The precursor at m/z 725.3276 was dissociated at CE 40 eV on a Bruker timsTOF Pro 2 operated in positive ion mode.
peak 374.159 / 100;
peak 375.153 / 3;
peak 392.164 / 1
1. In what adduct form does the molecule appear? [2M+Na]+
2. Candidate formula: C19H21N5O2
3. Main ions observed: 374.159 C19H21N5NaO2+
4. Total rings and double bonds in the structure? 12
